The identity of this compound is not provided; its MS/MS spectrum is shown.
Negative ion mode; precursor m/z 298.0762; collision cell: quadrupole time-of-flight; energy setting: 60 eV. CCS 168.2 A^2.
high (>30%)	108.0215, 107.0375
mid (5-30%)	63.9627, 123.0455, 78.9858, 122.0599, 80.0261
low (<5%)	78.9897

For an [M-H]- ion, the uncharged species has mass 298.0762 + 1.0073 = 299.0835 Da.
37 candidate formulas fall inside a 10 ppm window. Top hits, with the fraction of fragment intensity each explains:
C10H18FNO6S -1.4 ppm, 100%
C13H17NO5S +2.5 ppm, 100%
C11H19F2NO2S2 +3.2 ppm, 100%
C11H14FN5O2S -5.8 ppm, 100%
C8H15F2N5O3S -9.7 ppm, 100%
Coverage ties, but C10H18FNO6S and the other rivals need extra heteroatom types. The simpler C13H17NO5S is right (+2.5 ppm; RDBE 6).
The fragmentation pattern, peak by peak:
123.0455 C7H7O2-, loss of C6H9NO3S
122.0599 C7H8NO-, loss of C6H8O4S
108.0215 C6H4O2-, loss of C7H12NO3S
107.0375 C6H5NO-, loss of C7H11O4S
80.0261 C5H4O-, loss of C8H12NO4S
78.9858 CH3O2S-, loss of C12H13NO3
63.9627 O2S-, loss of C13H16NO3
For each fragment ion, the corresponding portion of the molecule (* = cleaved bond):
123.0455 *Oc1cccc(OC)c1
108.0215 *Oc1cccc(O*)c1
In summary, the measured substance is c1(OCC(=O)NC2CCS(=O)(=O)C2)cccc(OC)c1, of composition C13H17NO5S.
